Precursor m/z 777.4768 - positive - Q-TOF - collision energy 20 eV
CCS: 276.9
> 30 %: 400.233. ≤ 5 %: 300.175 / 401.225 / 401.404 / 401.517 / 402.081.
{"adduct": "[2M+Na]+", "neutral_mass": "377.2427", "formula": "C19H31N5O3", "precursor_ion": "C38H62N10NaO6+", "fragments": "400.233 C19H31N5NaO3+", "rdbe": "7"}
